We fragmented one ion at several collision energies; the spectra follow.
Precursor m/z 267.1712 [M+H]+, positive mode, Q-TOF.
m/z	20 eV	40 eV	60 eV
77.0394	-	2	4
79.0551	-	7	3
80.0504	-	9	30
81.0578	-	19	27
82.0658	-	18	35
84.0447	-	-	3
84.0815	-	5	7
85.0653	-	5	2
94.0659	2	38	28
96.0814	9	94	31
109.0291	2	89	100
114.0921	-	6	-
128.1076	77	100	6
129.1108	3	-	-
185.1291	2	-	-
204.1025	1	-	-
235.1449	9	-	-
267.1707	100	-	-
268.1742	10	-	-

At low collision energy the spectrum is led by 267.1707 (C14H23N2O3+); at high energy, 109.0291 (C6H5O2+) takes over.
1. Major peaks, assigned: 128.1076 C7H14NO+, 109.0291 C6H5O2+, 96.0814 C6H10N+, 94.0659 C6H8N+, 82.0658 C5H8N+, 81.0578 C5H7N+, 80.0504 C5H6N+
2. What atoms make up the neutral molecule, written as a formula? C14H22N2O3
3. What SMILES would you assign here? COC1CC(CN(C)C(=O)c2ccc(C)o2)N(C)C1
